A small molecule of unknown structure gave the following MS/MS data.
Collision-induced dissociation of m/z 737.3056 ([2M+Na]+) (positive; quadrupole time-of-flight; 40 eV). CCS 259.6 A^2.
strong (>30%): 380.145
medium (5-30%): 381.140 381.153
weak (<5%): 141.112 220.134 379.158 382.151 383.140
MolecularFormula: C20H23NO5. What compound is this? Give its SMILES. Cc1oc(CN(C)C(=O)C2CCCOC2c2ccccc2)cc1C(=O)O.
